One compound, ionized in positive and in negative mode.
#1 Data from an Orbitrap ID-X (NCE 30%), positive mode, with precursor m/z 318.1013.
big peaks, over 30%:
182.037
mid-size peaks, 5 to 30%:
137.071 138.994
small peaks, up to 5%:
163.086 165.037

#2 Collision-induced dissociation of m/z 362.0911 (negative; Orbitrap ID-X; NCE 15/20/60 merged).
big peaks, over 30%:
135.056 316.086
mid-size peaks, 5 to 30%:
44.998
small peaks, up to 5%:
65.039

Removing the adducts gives 317.0940 from 318.1013 as [M+H]+, 317.0929 from 362.0911 as [M+HCOO]-.
- Formula: C16H16ClN3O2
- Top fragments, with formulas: from the [M+HCOO]- precursor, 316.086 C16H15ClN3O2-, 135.056 C7H7N2O-
- Tentative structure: O=C(NCCn1cnc(C2CC2)cc1=O)c1ccc(Cl)cc1
